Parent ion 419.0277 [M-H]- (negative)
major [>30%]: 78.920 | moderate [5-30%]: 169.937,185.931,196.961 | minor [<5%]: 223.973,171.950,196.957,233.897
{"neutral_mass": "420.0355", "formula": "C15H21BrN2O5S", "precursor_ion": "C15H20BrN2O5S-", "rdbe": "6", "smiles": "C(=O)(OCC)N1CCC(NS(=O)(=O)c2ccc(OC)c(Br)c2)CC1", "instrument": "Bruker timsTOF Pro 2", "collision_energy": "60 eV", "ccs": "194.5"}
